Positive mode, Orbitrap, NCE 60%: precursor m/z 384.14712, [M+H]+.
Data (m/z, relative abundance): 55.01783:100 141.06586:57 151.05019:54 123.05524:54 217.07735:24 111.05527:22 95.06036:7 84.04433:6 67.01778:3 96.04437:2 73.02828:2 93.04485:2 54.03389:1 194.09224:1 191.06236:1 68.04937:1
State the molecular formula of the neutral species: C19H18FN5O3. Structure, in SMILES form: Cc1cc(=O)n(CC(=O)NCCn2nc(-c3ccc(F)cc3)ccc2=O)cn1.
